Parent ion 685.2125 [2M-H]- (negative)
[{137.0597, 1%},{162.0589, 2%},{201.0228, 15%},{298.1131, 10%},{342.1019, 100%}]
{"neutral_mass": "343.1090", "formula": "C15H21NO6S", "fragments": "342.1019 C15H20NO6S-, 201.0228 C8H9O4S-", "smiles": "COc1cc(OC)cc(S(=O)(=O)N2CCC(C(=O)O)C(C)C2)c1", "instrument": "Bruker timsTOF Pro 2", "collision_energy": "stepped 20/40/60 eV", "ccs": "241.0"}
